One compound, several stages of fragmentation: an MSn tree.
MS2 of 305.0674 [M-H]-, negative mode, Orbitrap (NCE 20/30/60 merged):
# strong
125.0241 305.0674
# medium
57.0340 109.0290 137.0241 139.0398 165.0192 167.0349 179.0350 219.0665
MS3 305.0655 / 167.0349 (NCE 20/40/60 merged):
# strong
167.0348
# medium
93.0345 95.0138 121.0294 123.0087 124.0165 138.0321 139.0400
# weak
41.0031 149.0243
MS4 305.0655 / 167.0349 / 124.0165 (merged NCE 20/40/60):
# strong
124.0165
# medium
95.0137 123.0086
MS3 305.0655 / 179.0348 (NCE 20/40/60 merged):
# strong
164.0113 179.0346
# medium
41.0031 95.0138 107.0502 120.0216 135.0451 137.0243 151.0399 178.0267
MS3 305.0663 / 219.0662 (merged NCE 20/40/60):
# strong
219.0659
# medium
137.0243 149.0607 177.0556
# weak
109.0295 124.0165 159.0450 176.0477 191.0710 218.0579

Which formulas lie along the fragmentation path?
C15H13O7-, minus C7H6O3 gives C8H7O4-, minus C2H3O gives C6H4O3-
C15H13O7-, minus C6H6O3 gives C9H7O4-
C15H13O7-, minus C3H2O3 gives C12H11O4-
Proposed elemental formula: C15H14O7. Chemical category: Flavans. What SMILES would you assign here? Oc1cc(O)c2c(c1)OC(c1cc(O)c(O)c(O)c1)C(O)C2. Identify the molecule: (+)-Gallocatechin.
